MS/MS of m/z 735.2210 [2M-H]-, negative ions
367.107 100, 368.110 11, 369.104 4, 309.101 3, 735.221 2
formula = C17H21ClN2O5
smiles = CCC(=O)N1CCCCC1C(=O)Nc1ccc(OCC(=O)O)c(Cl)c1
instrument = Bruker timsTOF Pro 2
collision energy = 20 eV
ccs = 253.1
